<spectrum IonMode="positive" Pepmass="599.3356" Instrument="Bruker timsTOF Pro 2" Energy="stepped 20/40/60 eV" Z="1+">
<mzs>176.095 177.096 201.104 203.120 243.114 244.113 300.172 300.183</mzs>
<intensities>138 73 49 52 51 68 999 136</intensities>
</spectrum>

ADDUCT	[2M+H]+
FORMULA	C17H21N3O2
PRECURSOR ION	C34H43N6O4+
SMILES	O=C1CCCc2cc(NC3CCN(C4CC4)C3=O)ccc2N1
